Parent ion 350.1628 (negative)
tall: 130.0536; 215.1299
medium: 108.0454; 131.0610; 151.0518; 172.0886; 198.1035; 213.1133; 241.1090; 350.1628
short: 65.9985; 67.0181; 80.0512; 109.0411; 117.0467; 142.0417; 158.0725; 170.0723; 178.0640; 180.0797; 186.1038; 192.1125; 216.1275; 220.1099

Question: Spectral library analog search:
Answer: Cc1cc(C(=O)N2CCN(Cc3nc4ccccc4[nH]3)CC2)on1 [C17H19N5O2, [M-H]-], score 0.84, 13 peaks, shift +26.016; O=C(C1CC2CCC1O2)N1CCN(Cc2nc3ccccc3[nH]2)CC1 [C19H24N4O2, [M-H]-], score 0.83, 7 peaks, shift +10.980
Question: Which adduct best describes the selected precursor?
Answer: [M-H]-
Question: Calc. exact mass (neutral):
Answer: 351.1695
Question: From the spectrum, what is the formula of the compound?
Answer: C19H21N5O2
Question: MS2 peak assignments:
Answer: 215.1299 C12H15N4-; 172.0886 C10H10N3-; 130.0536 C8H6N2-
Question: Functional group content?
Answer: amide; tertiary amine; benzene ring; piperazine; imidazole
Question: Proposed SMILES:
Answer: O=C(c1cc(C2CC2)no1)N1CCN(Cc2nc3ccccc3[nH]2)CC1
Question: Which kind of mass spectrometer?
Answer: Bruker timsTOF Pro 2
Question: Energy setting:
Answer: 40 eV
Question: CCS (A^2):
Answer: 188.9
